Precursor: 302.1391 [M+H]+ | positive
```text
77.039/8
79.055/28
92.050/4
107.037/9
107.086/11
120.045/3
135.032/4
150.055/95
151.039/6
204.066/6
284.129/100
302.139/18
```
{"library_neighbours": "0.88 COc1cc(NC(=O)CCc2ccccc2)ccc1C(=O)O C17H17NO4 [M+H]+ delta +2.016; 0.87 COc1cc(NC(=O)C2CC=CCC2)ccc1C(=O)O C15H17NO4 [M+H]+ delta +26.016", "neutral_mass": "301.1314", "formula": "C17H19NO4", "neutral_losses": "H2O (water) to 284.129", "smiles": "COc1cc(NC(=O)C2CC3C=CC2CC3)ccc1C(=O)O", "name": "rac-4-[(1R,2R,4R)-bicyclo[2.2.2]oct-5-ene-2-amido]-2-methoxybenzoic acid", "instrument": "Bruker timsTOF Pro 2", "collision_energy": "stepped 20/40/60 eV", "ccs": "175.9"}
